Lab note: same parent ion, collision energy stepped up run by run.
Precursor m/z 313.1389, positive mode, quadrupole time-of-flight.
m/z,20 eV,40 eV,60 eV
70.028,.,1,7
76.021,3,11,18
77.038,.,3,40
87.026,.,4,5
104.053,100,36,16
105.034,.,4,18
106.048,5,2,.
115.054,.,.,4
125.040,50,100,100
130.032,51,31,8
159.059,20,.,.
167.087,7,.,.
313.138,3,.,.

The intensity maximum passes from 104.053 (C4H10NS+) at low energy to 125.040 (C7H6FO+) at high energy.
{"adduct": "[M+H]+", "fragments": "159.059 C6H11N2OS+, 130.032 C5H8NOS+, 125.040 C7H6FO+, 105.034 C7H5O+, 104.053 C4H10NS+, 77.038 C6H5+, 76.021 C2H6NS+", "formula": "C15H21FN2O2S", "smiles": "CC(C)Oc1ccc(CNC(=O)N2CCSCC2)cc1F"}
